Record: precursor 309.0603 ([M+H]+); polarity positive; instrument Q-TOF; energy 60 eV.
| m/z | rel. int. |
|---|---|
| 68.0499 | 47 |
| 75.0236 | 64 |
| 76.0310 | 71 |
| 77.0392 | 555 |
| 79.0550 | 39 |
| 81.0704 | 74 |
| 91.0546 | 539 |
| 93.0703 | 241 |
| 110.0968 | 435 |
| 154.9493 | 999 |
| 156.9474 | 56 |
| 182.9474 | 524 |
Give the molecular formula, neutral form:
C14H17BrN2O
Proposed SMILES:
O=C(NC1CC2CCC1NC2)c1ccccc1Br
